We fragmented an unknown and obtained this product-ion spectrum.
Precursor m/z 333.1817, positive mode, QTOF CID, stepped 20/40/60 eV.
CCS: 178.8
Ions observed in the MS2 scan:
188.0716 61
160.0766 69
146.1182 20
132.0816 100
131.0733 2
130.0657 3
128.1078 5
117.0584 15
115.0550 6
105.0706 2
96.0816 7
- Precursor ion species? [M+H]+
- Monoisotopic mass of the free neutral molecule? 332.1736
- formula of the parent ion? C18H25N2O4+
- Peak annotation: 188.0716 C11H10NO2+, 160.0766 C10H10NO+, 132.0816 C9H10N+
- m/z 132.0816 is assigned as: C9H10N+
- m/z 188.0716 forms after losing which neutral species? C7H15NO2
- Based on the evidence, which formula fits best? C18H24N2O4
- Degrees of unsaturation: 8
- What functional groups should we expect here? amide; lactam; alcohol; methoxy; benzene ring; piperidine
- In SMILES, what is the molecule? COCC1(O)CCN(C(=O)CN2C(=O)CCc3ccccc32)CC1
- Which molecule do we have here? 1-{2-[4-hydroxy-4-(methoxymethyl)piperidin-1-yl]-2-oxoethyl}-1,2,3,4-tetrahydroquinolin-2-one
